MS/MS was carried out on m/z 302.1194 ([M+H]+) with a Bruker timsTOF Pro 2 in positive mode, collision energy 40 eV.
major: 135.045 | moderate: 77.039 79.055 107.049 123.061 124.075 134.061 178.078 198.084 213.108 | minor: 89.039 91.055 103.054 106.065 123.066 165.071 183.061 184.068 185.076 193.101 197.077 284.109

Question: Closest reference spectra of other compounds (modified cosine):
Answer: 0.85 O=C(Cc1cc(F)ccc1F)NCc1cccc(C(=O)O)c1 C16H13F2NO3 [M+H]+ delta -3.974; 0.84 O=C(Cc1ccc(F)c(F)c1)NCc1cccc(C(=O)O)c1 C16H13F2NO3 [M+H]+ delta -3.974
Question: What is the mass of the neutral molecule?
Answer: 301.1114
Question: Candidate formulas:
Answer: C12H19F4NOS (-0.7 ppm), C17H16FNO3 (+2.3 ppm), C12H17ClFN5O (+5.2 ppm), C11H21ClFNO5 (+9.6 ppm); 39 CHNOPSFCl formulas within 10 ppm
Question: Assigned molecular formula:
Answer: C17H16FNO3
Question: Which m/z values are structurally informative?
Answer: 91.055 = benzyl/tropylium
Question: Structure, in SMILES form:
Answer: CC(C(=O)NCc1cccc(C(=O)O)c1)c1ccccc1F
Question: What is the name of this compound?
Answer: 3-{[2-(2-fluorophenyl)propanamido]methyl}benzoic acid
